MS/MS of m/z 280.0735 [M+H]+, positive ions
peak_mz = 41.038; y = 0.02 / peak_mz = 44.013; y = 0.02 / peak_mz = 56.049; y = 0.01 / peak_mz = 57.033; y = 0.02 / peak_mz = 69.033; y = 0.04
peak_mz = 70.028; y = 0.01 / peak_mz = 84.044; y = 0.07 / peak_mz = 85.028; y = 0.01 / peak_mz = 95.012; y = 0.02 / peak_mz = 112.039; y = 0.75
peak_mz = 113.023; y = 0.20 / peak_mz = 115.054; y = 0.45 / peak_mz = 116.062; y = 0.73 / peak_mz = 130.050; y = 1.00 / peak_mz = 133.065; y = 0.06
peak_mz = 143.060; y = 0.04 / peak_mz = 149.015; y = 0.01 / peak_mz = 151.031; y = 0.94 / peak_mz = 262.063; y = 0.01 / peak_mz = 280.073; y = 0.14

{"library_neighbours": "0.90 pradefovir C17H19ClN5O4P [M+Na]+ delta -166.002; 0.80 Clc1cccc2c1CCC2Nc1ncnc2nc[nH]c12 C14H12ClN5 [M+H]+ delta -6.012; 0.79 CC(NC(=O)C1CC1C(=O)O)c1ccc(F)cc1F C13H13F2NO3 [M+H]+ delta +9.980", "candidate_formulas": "C14H14ClNO3 (0.0 ppm), C15H9F4N (-3.2 ppm), C10H12F3N3OS (+3.2 ppm); 20 CHNOPSFCl formulas within 5 ppm", "formula": "C14H14ClNO3", "fragments": "151.031 C9H8Cl+, 130.050 C5H8NO3+, 112.039 C5H6NO2+", "smiles": "O=C(O)C1CC1C(=O)NC1CCc2c(Cl)cccc21", "instrument": "Orbitrap ID-X", "collision_energy": "NCE 15/20/60 merged"}
